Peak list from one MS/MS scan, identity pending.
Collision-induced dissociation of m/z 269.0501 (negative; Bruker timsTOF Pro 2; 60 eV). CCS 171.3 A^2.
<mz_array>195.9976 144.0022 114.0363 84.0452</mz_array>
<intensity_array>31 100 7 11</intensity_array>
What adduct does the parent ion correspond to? [M-H]-. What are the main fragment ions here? 195.9976 C9H4ClFNO-, 144.0022 C6H4ClFN-, 84.0452 C4H6NO-. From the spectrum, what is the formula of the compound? C12H12ClFN2O2. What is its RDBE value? 7. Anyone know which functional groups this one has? amide; lactam; benzene ring; aryl fluoride; aryl chloride. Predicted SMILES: CN1CC(C(=O)Nc2ccc(Cl)c(F)c2)CC1=O. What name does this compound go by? N-(4-chloro-3-fluorophenyl)-1-methyl-5-oxopyrrolidine-3-carboxamide.
